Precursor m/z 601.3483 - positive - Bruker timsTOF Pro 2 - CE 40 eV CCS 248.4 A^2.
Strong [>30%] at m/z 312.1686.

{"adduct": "[2M+Na]+", "formula": "C16H23N3O2", "fragments": "312.1686 C16H23N3NaO2+"}
